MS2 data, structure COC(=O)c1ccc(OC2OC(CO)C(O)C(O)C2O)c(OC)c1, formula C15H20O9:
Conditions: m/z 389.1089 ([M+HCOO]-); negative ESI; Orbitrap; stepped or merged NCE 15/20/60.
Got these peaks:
# Product m/z, norm. int.
44.998, 100
151.004, 9
166.027, 40
181.050, 86
207.051, 7
389.108, 8
